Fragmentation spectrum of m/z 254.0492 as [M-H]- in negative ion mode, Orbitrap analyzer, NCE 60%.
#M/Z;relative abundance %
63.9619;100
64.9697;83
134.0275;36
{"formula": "C11H13NO4S", "fragments": "134.0275 C4H8NO2S-, 64.9697 HO2S-, 63.9619 O2S-", "smiles": "O=C(O)c1cccc(S(=O)(=O)N2CCCC2)c1"}
